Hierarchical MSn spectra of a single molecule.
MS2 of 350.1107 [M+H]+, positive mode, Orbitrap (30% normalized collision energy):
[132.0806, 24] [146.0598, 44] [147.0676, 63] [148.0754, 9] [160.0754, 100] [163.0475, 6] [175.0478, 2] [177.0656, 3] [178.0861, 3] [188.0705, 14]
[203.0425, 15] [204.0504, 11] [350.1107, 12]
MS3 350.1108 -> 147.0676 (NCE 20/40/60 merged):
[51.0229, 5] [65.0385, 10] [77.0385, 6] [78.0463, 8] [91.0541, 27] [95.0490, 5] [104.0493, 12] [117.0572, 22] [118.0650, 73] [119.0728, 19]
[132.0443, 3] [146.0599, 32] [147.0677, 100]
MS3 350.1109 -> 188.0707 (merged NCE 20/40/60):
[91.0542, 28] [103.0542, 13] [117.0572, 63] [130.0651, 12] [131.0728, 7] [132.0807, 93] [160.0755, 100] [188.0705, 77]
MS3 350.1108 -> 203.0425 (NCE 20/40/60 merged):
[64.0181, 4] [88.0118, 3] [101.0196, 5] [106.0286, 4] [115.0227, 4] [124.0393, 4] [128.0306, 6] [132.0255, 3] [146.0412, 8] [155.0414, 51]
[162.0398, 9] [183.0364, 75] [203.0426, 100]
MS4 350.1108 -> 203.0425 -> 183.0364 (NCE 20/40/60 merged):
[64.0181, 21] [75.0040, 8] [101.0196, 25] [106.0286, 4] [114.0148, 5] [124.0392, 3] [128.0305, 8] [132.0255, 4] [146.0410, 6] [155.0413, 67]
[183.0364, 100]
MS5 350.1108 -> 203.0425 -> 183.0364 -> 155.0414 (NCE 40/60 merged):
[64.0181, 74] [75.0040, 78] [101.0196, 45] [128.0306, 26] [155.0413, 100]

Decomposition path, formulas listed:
C17H15F3N3O2+ -(C8H6F3N2O)-> C9H9NO+
C17H15F3N3O2+ -(C6H5F3N2)-> C11H10NO2+
C17H15F3N3O2+ -(C9H9NO)-> C8H6F3N2O+ -(FH)-> C8H5F2N2O+ -(CO)-> C7H5F2N2+
FORMULA: C17H14F3N3O2
SMILES: Cn1ccc2c(OCC(=O)Nc3ccc(C(F)(F)F)nc3)cccc21
NAME: EiM08-38345
